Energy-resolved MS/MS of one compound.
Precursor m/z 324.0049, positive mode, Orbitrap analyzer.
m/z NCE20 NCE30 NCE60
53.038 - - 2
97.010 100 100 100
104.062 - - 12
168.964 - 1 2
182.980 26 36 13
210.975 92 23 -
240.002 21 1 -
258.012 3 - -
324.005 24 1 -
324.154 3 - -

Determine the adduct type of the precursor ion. [M+H]+. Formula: C14H14BrNOS. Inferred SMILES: O=C(CCc1ccccc1Br)NCc1ccsc1.
